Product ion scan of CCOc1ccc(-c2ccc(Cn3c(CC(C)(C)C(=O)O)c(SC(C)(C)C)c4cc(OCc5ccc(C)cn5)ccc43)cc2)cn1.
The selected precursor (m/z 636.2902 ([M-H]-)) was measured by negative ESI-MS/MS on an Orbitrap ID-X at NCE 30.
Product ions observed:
major: [89.042 [C4H9S-]; 337.137 [C20H21N2OS-]; 429.163 [C26H25N2O2S-]]
moderate: [217.056; 231.072; 323.122 [C19H19N2OS-]; 368.119; 455.142; 546.185 [C33H28N3O3S-]; 551.163; 561.208; 636.289 [C38H42N3O4S-]]
minor: [486.234 [C30H34N2O2S-]; 618.281 [C38H40N3O3S-]]
